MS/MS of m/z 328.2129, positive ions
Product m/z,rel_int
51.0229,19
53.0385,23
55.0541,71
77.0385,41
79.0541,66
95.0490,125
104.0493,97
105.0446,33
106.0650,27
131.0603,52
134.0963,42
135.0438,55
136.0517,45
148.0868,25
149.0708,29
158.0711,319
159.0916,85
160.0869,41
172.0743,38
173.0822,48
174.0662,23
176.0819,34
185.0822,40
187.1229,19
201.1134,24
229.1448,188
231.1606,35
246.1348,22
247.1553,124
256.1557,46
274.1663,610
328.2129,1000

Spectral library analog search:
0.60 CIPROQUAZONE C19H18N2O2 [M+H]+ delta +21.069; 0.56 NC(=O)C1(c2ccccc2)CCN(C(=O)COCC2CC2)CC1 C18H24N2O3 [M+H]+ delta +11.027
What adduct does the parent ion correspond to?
[M+H]+
Which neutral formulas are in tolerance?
C18H25N5O (-0.9 ppm), C17H29NO5 (+3.2 ppm), C15H26FN5O2 (-4.4 ppm); 9 CHNOPSFCl formulas within 5 ppm
Deduce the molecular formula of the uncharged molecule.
C18H25N5O
Connectivity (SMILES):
CCN(CC)c1nc(C(=O)NCC2CC2)nc2nc(C)cc(C)c12
Annotated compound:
N-(CYCLOPROPYLMETHYL)-4-(DIETHYLAMINO)-5,7-DIMETHYLPYRIDO[2,3-D]PYRIMIDINE-2-CARBOXAMIDE
Which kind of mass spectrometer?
Orbitrap ID-X, MSn scans merged into one pseudo-MS2
Which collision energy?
NCE 20/40/45/60 merged
